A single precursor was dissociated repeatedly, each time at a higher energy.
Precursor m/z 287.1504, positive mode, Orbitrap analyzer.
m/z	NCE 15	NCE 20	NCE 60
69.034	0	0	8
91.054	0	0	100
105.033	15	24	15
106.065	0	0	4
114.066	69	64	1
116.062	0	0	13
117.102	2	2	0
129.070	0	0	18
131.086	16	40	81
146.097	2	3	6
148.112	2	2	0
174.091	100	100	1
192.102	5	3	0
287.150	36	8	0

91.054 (C7H7+) becomes the base peak at high energy, while 174.091 (C11H12NO+) holds that role at low energy.
adduct: [M+H]+
formula: C15H18N4O2
smiles: Cc1nc(CNC(=O)N2CCCC2c2ccccc2)no1
